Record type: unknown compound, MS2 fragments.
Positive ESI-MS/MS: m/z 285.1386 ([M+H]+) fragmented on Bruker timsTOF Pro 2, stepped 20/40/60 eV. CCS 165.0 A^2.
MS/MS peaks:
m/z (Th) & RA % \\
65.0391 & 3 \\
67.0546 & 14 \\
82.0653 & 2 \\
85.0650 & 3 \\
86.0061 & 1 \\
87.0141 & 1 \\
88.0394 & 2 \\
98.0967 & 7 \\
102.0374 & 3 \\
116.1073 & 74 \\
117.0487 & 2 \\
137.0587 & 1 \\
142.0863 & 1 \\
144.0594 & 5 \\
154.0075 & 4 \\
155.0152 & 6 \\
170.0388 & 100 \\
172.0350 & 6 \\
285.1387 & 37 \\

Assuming [M+H]+, subtracting the adduct gives 285.1386 - 1.0073 = 284.1313 Da for the neutral.
Formula: C12H20N4O2S, +2.2 ppm, RDBE 5 (one of 24 candidates at 10 ppm).
Explained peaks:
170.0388 C6H8N3OS+, loss of C6H13NO
144.0594 C5H10N3S+, loss of C7H11NO2
116.1073 C6H14NO+, loss of C6H7N3OS
98.0967 C6H12N+, loss of C6H9N3O2S
67.0546 C5H7+, loss of C7H14N4O2S
This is 3-methyl-1-[3-(propan-2-yl)-1,2,4-thiadiazol-5-yl]-3-{[(1s,3s)-3-hydroxycyclobutyl]methyl}urea (C12H20N4O2S): CC(C)c1nsc(NC(=O)N(C)CC2CC(O)C2)n1
